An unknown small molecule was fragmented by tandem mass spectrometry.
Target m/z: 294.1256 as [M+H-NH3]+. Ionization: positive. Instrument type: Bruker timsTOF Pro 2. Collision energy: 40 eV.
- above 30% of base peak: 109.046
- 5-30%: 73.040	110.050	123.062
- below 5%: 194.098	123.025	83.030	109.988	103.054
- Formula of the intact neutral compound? C14H19FN4O3
- Annotation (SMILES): CC(C)(CNC(=O)NC(C(N)=O)C(N)=O)c1ccccc1F
